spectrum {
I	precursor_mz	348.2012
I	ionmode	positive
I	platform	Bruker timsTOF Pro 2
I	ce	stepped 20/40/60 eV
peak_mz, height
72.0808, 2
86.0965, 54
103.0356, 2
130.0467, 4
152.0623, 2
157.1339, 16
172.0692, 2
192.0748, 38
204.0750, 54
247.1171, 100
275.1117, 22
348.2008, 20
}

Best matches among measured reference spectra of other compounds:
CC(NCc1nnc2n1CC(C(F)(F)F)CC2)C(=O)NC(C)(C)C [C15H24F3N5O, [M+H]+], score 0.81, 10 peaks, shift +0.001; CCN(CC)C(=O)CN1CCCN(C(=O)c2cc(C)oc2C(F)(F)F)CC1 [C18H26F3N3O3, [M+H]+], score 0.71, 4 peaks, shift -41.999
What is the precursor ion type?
[M+H]+
So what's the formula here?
C15H24F3N5O
SMILES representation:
C(=O)(C(C)NCc1nnc2n1CC(C(F)(F)F)CC2)N(CC)CC
